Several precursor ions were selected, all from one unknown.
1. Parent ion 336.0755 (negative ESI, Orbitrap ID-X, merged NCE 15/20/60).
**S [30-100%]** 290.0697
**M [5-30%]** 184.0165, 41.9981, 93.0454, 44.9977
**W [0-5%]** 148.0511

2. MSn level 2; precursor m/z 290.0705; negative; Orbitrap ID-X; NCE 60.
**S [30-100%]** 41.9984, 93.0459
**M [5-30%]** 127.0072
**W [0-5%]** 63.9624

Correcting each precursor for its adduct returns 291.0773 from 336.0755 as [M+HCOO]-; 291.0778 from 290.0705 as [M-H]-.
1. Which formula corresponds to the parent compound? C14H14ClN3O2
2. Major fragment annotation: from the [M+HCOO]- precursor, 290.0697 C14H13ClN3O2-, 184.0165 C8H7ClNO2-, 93.0454 C5H5N2-, 41.9981 CNO-
3. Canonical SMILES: c1nc2c([nH]1)CN(C(=O)c1ccc(Cl)cc1OC)CC2
4. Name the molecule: 5-(4-CHLORO-2-METHOXYBENZOYL)-4,5,6,7-TETRAHYDRO-1H-IMIDAZO[4,5-C]PYRIDINE
